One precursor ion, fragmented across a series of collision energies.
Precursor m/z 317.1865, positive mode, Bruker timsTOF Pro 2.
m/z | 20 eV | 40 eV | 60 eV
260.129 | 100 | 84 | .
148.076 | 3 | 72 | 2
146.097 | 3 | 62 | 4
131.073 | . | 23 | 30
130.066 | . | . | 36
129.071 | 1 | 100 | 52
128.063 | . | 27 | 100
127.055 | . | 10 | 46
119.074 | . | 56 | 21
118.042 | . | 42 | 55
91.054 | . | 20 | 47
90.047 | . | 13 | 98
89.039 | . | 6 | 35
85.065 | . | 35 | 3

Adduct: [M+H]+
Fragments: 260.129 C15H18NO3+; 148.076 C9H10NO+; 146.097 C10H12N+; 131.073 C9H9N+; 130.066 C9H8N+; 119.074 C8H9N+; 118.042 C8H6O+; 90.047 C7H6+
Formula: C18H24N2O3
Name: N-{[4-(cyclopropylcarbamoyl)phenyl]methyl}-N-methyloxane-4-carboxamide
Smiles: c1cc(C(=O)NC2CC2)ccc1CN(C)C(=O)C1CCOCC1
